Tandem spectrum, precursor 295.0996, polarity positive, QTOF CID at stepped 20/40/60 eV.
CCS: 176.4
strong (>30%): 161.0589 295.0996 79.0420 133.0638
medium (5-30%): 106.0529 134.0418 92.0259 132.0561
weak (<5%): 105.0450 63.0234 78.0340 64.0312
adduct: [M+H]+
formula: C16H11FN4O
fragments: 161.0589 C8H7N3O+, 134.0418 C8H5FN+, 132.0561 C7H6N3+
smiles: Fc1cc(C#N)ccc1COc1cccc(-n2cncn2)c1
